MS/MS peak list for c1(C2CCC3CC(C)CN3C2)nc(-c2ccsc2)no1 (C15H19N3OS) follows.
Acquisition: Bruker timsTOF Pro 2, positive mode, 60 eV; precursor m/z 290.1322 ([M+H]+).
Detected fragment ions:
Mass	Rel. Int.
65.039	44
70.065	30
81.069	33
84.083	30
91.053	38
93.070	35
96.081	121
98.097	514
108.082	58
110.097	999
111.106	47
120.081	28
122.094	61
134.061	38
134.096	36
134.099	29
136.114	26
138.126	283
